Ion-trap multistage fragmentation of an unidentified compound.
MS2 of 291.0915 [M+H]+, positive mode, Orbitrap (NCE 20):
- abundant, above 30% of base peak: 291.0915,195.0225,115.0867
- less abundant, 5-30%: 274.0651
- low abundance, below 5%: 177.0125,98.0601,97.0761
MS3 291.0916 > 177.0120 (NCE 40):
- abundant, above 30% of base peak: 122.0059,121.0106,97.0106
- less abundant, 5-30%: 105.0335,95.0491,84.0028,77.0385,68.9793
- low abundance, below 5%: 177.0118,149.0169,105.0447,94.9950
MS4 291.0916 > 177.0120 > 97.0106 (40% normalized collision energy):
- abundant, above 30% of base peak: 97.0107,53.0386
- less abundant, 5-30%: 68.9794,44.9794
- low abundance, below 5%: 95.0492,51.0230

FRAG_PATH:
C13H15N4O2S+ -(C5H10N2O)-> C8H5N2OS+
- Write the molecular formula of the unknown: C13H14N4O2S
- Structure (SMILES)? c1(-c2cc(C(=O)N3CCC(C(N)=O)C3)n[nH]2)cccs1
